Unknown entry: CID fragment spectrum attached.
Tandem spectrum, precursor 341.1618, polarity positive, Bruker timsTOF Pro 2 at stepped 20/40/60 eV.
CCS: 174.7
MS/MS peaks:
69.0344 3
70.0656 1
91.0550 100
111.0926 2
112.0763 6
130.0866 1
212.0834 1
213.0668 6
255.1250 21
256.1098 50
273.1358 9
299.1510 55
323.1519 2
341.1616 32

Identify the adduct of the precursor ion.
[M+H]+
What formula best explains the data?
C18H20N4O3
What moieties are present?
amide, lactam, benzene ring
Inferred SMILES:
CC1CC(=O)NCCN1C(=O)c1ccc(=O)n(Cc2ccccc2)n1
